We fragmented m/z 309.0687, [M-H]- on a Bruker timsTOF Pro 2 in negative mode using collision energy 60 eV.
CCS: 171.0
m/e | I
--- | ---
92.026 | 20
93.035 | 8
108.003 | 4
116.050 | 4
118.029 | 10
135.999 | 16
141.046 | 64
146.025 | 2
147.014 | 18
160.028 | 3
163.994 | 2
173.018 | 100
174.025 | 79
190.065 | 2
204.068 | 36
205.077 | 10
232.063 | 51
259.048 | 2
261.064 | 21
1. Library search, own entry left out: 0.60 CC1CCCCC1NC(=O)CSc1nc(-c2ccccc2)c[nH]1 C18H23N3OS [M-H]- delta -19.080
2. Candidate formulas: C15H16FO4P (-3.4 ppm), C13H10N8S (+3.4 ppm), C17H14N2O2S (-5.2 ppm); 67 CHNOPSFCl formulas within 10 ppm
3. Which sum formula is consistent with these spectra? C17H14N2O2S
4. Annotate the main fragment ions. 174.025 C9H6N2S-; 173.018 C9H5N2S-; 118.029 C7H4NO-; 93.035 C6H5O-; 92.026 C6H4O-
5. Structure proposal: COc1cccc(C(=O)Nc2scnc2-c2ccccc2)c1
